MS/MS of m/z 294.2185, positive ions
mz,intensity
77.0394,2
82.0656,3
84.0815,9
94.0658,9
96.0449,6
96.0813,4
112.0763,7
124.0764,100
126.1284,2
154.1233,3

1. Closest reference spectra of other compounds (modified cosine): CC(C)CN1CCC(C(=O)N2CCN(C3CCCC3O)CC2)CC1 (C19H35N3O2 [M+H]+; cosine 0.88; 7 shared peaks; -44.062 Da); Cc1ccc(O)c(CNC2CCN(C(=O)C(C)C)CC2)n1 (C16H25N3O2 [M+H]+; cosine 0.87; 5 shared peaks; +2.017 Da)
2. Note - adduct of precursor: [M+H]+
3. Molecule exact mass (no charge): 293.2103
4. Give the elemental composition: C16H27N3O2
5. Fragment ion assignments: 154.1233 C9H16NO+, 124.0764 C7H10NO+, 112.0763 C6H10NO+, 96.0813 C6H10N+, 96.0449 C5H6NO+, 94.0658 C6H8N+, 84.0815 C5H10N+
6. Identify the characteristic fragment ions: 84.0815 = tetrahydropyridinium (piperidine type)
7. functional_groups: amide; tertiary amine; piperidine
8. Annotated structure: CCc1nc(C)c(CNC(=O)C2CCN(C(C)C)CC2)o1
9. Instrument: Bruker timsTOF Pro 2
10. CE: 60 eV
